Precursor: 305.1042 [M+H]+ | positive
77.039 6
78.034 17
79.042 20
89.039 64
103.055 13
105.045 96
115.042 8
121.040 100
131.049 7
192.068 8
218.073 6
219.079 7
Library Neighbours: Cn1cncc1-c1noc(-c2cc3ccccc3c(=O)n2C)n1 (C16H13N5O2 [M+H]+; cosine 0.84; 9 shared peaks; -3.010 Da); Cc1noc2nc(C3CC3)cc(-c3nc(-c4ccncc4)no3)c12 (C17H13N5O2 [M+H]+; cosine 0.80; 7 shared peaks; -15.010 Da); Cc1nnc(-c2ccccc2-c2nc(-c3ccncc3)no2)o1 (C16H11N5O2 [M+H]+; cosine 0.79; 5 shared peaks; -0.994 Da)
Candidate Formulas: C10H18F2O8 (-0.2 ppm), C14H21FO2S2 (+0.7 ppm), C17H12N4O2 (+3.0 ppm), C16H17ClN2O2 (-3.1 ppm), C12H10F2N8 (-9.0 ppm); 52 CHNOPSFCl formulas within 10 ppm
Formula: C17H12N4O2
Precursor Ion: C17H13N4O2+
Diagnostic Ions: 77.039 = phenyl
Smiles: Cn1c(-c2nc(-c3cccnc3)no2)cc2ccccc2c1=O
Instrument: Bruker timsTOF Pro 2
Collision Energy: 60 eV
Ccs: 179.8
